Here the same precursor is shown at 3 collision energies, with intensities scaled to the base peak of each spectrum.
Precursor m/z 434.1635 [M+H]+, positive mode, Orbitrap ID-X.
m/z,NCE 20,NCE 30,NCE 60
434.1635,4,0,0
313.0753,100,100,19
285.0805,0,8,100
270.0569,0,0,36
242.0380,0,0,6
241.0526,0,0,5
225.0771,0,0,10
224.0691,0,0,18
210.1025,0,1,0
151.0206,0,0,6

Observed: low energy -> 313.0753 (C15H13N4O2S+) base peak; high energy -> 285.0805 (C14H13N4OS+) base peak.
{"fragments": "313.0753 C15H13N4O2S+, 285.0805 C14H13N4OS+, 225.0771 C12H9N4O+", "formula": "C23H23N5O2S", "smiles": "COc1ccccc1-n1ncc2c(C)nnc(SCC(=O)Nc3cccc(C)c3C)c21"}
